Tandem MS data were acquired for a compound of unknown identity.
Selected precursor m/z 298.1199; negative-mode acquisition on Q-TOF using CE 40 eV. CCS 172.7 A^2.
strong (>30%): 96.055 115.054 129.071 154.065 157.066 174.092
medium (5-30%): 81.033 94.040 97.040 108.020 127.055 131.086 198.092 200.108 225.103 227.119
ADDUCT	[M-H]-
FORMULA	C16H17N3O3
SMILES	O=C(O)Cn1cc(NC(=O)CC2CCc3ccccc32)cn1
NAME	2-{4-[2-(2,3-dihydro-1H-inden-1-yl)acetamido]-1H-pyrazol-1-yl}acetic acid
